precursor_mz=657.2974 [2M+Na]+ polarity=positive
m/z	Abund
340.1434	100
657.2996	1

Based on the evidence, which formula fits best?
C17H20FN3O2
Major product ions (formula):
340.1434 C17H20FN3NaO2+
Unsaturation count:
9
Instrument:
Bruker timsTOF Pro 2
CE:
20/40/60 eV combined
Collision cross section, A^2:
235.8
